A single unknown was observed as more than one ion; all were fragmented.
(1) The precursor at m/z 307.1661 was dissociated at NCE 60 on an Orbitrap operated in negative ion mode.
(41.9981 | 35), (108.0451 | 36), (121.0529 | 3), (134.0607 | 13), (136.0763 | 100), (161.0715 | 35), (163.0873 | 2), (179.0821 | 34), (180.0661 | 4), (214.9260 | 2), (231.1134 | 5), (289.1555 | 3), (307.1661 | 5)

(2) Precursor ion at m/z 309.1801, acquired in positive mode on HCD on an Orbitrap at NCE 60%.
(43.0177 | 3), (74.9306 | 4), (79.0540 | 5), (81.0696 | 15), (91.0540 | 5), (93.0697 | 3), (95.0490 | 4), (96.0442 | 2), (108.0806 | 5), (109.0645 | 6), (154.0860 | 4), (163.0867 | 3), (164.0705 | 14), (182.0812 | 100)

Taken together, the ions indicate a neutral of 308.1734 from 307.1661 as [M-H]-; 308.1728 from 309.1801 as [M+H]+.
Q: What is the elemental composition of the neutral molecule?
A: C16H24N2O4
Q: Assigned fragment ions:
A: from the [M+H]+ precursor, 164.0705 C9H10NO2+; 109.0645 C7H9O+; 91.0540 C7H7+; 81.0696 C6H9+; 79.0540 C6H7+
Q: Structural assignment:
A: O1CCC(CCO)(NC(=O)c2cc(C)c(CC)[nH]c2=O)CC1
